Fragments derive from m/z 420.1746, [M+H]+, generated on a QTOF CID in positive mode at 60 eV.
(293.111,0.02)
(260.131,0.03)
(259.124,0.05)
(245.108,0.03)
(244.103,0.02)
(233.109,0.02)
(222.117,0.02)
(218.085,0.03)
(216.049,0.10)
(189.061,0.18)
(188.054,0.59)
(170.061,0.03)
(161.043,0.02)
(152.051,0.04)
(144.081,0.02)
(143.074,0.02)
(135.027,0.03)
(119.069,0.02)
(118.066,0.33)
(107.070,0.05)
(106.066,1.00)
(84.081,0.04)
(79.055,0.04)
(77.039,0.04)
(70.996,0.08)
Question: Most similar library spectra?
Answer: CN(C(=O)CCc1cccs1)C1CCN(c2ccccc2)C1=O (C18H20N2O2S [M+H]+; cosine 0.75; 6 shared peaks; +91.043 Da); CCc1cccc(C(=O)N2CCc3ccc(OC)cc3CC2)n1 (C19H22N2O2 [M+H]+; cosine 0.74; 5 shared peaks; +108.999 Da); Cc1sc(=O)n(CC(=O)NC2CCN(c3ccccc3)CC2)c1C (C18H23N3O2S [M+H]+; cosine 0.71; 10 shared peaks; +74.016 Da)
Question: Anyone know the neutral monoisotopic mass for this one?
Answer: 419.1667
Question: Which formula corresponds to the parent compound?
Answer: C24H25N3O2S
Question: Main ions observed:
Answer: 216.049 C12H10NOS+, 188.054 C11H10NS+, 118.066 C8H8N+, 106.066 C7H8N+, 84.081 C5H10N+, 79.055 C6H7+, 77.039 C6H5+
Question: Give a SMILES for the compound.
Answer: Cc1cccc(-c2nc(CC(=O)Nc3cccc(CN4CCCCC4=O)c3)cs2)c1
